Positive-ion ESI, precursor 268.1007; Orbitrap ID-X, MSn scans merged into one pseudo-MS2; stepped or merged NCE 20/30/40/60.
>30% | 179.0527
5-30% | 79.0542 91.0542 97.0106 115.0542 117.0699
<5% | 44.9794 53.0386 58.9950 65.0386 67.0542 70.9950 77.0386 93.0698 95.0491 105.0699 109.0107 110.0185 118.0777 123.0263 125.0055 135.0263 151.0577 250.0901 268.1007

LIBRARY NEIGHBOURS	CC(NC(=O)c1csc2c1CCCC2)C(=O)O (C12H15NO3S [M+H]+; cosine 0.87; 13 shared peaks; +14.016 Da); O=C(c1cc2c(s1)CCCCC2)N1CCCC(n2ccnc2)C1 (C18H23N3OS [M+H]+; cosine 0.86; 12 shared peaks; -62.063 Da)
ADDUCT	[M+H]+
CANDIDATE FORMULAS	C11H11F2N5O (+1.0 ppm), C13H17NO3S (+1.9 ppm), C11H19F2NS2 (+2.7 ppm), C8H12F3N5O2 (-3.3 ppm); 6 CHNOPSFCl formulas within 5 ppm
FORMULA	C13H17NO3S
FRAGMENTS	179.0527 C10H11OS+, 125.0055 C6H5OS+, 123.0263 C7H7S+, 97.0106 C5H5S+
SMILES	C(CC(=O)O)NC(=O)c1cc2c(s1)CCCCC2
